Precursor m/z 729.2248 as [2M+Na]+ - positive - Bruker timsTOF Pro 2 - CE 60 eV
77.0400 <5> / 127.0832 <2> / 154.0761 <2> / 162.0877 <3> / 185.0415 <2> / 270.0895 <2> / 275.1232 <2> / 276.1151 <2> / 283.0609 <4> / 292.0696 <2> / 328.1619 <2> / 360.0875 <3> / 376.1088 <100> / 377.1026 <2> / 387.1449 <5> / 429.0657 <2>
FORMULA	C16H17F2N3O4
RDBE	9
SMILES	CCOc1ccc(F)c(C(=O)N2CC(O)CC2c2nc(C)no2)c1F
